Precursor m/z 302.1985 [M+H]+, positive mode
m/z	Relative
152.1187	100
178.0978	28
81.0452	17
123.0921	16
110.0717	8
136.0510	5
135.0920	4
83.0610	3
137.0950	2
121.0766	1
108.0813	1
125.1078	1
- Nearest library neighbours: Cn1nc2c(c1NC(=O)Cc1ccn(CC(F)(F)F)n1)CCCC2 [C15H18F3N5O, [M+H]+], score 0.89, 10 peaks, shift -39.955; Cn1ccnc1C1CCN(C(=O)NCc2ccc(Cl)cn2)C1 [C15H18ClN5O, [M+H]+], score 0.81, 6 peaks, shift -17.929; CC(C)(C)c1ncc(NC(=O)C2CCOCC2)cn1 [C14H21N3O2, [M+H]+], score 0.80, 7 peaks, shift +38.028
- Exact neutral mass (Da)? 301.1903
- Identify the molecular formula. C16H23N5O
- Any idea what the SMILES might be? CC(C)n1ccc(CC(=O)Nc2c3c(nn2C)CCCC3)n1
- Instrument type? Bruker timsTOF Pro 2
- Which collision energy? 40 eV
- Collision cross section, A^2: 175.7
